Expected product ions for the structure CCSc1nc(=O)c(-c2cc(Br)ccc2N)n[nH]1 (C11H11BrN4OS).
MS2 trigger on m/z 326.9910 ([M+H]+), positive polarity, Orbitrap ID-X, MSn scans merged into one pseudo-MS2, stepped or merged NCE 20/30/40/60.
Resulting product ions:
(326.9912,100) [C11H12BrN4OS+]
(118.0525,59)
(248.0729,28) [C11H12N4OS+]
(116.0368,22)
(222.9504,22)
(91.0416,18) [C6H5N+]
(194.9553,16)
